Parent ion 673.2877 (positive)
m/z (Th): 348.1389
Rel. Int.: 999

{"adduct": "[2M+Na]+", "formula": "C17H21F2NO3", "instrument": "Bruker timsTOF Pro 2", "collision_energy": "20 eV", "ccs": "260.0"}
